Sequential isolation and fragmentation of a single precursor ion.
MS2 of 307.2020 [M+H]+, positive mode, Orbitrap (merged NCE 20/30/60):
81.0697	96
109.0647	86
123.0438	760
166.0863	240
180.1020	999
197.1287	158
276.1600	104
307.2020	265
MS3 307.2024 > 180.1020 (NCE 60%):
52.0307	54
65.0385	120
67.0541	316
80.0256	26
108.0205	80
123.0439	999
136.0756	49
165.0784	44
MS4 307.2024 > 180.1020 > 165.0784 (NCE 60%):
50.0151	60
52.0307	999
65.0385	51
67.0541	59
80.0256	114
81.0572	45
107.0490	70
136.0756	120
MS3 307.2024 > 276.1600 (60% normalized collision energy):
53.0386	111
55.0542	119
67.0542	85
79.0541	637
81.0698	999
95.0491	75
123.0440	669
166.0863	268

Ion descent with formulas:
C17H27N2O3+ -(C7H13NO)-> C10H14NO2+ -(CH3)-> C9H11NO2+
C17H27N2O3+ -(CH5N)-> C16H22NO3+
Top-ranked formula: C17H26N2O3
Which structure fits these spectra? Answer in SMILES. CCc1ccc(C(=O)N2CCN(C)C3(CCOCC3)CC2)o1
